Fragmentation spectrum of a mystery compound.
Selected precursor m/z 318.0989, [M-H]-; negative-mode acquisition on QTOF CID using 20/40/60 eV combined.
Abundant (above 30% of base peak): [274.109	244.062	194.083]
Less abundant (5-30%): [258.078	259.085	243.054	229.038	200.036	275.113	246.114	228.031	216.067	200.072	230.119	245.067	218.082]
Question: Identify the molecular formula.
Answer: C16H17NO6
Question: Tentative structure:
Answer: COc1cc(C(=O)NCc2ccc(C(=O)O)o2)cc(OC)c1C
